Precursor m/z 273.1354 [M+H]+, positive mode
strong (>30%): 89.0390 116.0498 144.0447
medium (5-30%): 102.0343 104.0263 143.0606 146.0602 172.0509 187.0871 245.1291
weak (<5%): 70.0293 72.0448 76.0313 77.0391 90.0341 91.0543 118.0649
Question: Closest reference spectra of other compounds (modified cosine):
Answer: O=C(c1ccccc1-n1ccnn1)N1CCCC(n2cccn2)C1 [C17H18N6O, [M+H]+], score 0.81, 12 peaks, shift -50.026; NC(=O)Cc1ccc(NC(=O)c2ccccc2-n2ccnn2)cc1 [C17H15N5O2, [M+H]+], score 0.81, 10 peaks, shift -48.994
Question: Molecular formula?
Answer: C14H16N4O2
Question: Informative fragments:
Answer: 77.0391 = phenyl
Question: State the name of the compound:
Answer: (3R)-3-methyl-4-[2-(1H-1,2,3-triazol-1-yl)benzoyl]morpholine
Question: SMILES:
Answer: CC1COCCN1C(=O)c1ccccc1-n1ccnn1
Question: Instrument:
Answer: Bruker timsTOF Pro 2
Question: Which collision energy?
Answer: stepped 20/40/60 eV
Question: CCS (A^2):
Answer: 229.3
